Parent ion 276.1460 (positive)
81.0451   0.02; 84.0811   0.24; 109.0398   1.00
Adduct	[M+H]+
Formula	C13H17N5O2
Fragments	109.0398 C5H5N2O+, 84.0811 C5H10N+
Smiles	C1CCC(NC(=O)c2n[nH]cc2C)C1Oc1cn[nH]c1
Instrument	Bruker timsTOF Pro 2
Collision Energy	40 eV
Ccs	165.8
